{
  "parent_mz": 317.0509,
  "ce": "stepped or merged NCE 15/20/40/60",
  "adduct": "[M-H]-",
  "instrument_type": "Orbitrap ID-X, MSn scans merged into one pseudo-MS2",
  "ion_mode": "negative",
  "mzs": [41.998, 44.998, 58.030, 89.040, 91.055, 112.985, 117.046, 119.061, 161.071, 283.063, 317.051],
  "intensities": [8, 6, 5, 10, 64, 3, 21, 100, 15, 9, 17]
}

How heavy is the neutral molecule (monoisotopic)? 318.0594
Formula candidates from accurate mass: C17H16ClO2P (+1.7 ppm), C7H14ClF2N6O2P (+2.9 ppm), C16H15ClN2OS (-3.7 ppm), C8H17Cl2FN6S (-4.6 ppm); 35 CHNOPSFCl formulas within 5 ppm
What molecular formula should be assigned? C16H15ClN2OS
Which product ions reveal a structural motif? 41.998 = cyanate
Contained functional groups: amide, thioether, benzene ring, aryl chloride
Inferred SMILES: O=C(CSCc1ccc(Cl)cc1)NN=Cc1ccccc1
